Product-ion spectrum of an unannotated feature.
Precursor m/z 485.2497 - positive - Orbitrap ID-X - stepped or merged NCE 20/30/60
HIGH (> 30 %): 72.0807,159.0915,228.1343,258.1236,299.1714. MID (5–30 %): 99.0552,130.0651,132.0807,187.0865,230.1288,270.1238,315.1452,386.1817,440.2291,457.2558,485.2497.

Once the [M+H]+ adduct is accounted for, M = 485.2497 - 1.0073 = 484.2424 Da.
Within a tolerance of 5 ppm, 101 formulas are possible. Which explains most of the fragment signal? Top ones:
C18H33N10O4P +0.1 ppm, 100%
C19H33ClN10O3 -0.3 ppm, 94%
C22H34F2N6O2S -1.6 ppm, 100%
C24H32N6O5 -2.1 ppm, 100%
Equal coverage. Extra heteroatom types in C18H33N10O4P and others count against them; C24H32N6O5 stands (-2.1 ppm, RDBE 12).
Observed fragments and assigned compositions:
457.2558 C23H33N6O4+, loss of carbon monoxide (CO)
159.0915 C10H11N2+, loss of C14H22N4O5; tryptophan immonium
132.0807 C9H10N+, loss of C15H23N5O5
130.0651 C9H8N+, loss of C15H25N5O5; indolylmethyl (quinolinium)
72.0807 C4H10N+, loss of C20H23N5O5; valine immonium
Likely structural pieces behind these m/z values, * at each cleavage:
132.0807 *Cc1c[nH]c2ccccc12
130.0651 *Cc1c[nH]c2ccccc12
Assigned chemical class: Carboxylic acids and derivatives
In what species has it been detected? Gypsophila vaccaria
The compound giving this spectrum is Segetalin b, C24H32N6O5, SMILES c1(CC2NC(=O)C(C)NC(=O)C(C(C)C)NC(=O)CNC(=O)C(C)NC2=O)c[nH]c2ccccc12.
